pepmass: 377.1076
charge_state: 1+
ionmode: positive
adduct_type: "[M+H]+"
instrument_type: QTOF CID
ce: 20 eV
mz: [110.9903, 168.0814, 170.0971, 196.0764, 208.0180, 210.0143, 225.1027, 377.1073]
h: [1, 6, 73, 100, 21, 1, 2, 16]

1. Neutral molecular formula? C20H16N4O2S
2. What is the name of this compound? 1,1-diphenyl-3-{[5-(thiophen-2-yl)-1,2,4-oxadiazol-3-yl]methyl}urea
3. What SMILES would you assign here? O=C(NCc1noc(-c2cccs2)n1)N(c1ccccc1)c1ccccc1
